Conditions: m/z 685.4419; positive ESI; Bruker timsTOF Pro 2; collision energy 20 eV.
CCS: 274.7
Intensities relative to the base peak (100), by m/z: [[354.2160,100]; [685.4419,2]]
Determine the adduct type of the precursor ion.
[2M+Na]+
What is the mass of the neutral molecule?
331.2260
What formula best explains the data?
C19H29N3O2
